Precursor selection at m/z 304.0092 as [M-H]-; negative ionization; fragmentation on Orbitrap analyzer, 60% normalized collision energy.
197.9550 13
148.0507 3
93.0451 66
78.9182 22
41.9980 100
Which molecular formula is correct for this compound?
C13H12BrN3O
Annotate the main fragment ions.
41.9980 CNO-
What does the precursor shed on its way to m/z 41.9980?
C12H11BrN2
Do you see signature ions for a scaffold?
41.9980 = cyanate
Top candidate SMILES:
c1nc2c([nH]1)CN(C(=O)c1ccc(Br)cc1)CC2
